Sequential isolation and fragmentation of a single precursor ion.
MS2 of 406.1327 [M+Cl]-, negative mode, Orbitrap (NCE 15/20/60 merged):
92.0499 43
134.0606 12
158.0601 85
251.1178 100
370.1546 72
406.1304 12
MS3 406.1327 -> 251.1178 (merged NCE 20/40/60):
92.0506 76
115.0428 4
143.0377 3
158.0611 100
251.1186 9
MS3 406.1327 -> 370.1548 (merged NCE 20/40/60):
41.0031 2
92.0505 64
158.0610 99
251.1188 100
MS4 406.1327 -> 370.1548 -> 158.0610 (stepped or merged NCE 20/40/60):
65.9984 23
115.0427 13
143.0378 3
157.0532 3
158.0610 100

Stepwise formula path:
C23H21ClN3O2- -(C7H6ClNO)-> C16H15N2O-
C23H21ClN3O2- -(ClH)-> C23H20N3O2- -(C13H12N2O)-> C10H8NO-
1. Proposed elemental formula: C23H21N3O2
2. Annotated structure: CC1(CC(=O)Nc2ccccc2)Nc2ccccc2C(=O)N1c1ccccc1
